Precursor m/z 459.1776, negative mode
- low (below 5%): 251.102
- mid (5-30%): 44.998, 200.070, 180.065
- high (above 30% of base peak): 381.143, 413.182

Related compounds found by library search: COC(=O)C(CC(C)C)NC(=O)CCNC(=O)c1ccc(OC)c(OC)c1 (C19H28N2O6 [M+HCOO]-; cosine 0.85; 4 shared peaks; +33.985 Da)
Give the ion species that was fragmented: [M+HCOO]-
Formulas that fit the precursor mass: C22H26N2O6 (+0.7 ppm), C17H29F3N2O4S (-1.5 ppm), C10H26F4N8O3S (+2.2 ppm), C14H29F2N6O2PS (+3.8 ppm), C22H29ClF2O3 (+5.0 ppm); 64 CHNOPSFCl formulas within 5 ppm
Molecular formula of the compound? C22H26N2O6
Structural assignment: COC(=O)C(Cc1ccccc1)NC(=O)CCNC(=O)c1ccc(OC)c(OC)c1
Instrument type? Orbitrap ID-X
Collision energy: NCE 15
